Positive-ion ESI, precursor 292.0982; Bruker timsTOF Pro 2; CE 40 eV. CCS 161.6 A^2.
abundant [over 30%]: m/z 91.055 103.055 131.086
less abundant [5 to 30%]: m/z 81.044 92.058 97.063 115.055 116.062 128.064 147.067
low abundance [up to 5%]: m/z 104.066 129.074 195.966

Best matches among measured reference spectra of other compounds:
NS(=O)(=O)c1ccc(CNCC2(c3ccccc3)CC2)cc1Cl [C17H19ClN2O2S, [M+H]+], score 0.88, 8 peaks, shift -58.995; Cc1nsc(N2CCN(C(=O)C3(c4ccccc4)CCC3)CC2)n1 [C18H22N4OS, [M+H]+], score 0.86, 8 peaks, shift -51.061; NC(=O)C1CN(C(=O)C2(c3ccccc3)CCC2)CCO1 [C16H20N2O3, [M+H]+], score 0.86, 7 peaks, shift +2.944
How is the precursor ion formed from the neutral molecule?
[M+Na]+
Best-fit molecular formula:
C13H19NO3S
Report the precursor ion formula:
C13H19NNaO3S+
Main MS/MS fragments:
131.086 C10H11+, 116.062 C9H8+, 103.055 C8H7+, 91.055 C7H7+
Determine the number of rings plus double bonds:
5
Identify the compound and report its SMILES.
COCCS(=O)(=O)NC1(c2ccccc2)CCC1
